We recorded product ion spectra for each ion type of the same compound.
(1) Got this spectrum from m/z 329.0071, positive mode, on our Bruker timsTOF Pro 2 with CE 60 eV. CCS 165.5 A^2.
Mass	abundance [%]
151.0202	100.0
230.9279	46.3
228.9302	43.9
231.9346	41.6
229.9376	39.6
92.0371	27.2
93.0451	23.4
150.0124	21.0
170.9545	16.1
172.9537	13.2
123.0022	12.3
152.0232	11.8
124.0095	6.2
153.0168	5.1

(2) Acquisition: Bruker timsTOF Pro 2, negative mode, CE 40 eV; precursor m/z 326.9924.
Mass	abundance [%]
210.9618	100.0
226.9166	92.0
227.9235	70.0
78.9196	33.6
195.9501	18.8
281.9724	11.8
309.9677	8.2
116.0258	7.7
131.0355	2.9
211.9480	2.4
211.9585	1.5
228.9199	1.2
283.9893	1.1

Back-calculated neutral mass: 327.9998 from 329.0071 as [M+H]+; 327.9997 from 326.9924 as [M-H]-.
- Give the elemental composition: C11H13BrN4OS
- Peak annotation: from the [M-H]- precursor, 309.9677 C11H9BrN3OS-, 281.9724 C10H9BrN3S-, 227.9235 C6H3BrN3S-, 195.9501 C6H3BrN3-, 78.9196 Br-
- Name: 2-({6-bromo-3H-imidazo[4,5-b]pyridin-2-yl}sulfanyl)-3-methylbutanamide
- Please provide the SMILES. NC(=O)C(Sc1nc2cc(Br)cnc2[nH]1)C(C)C
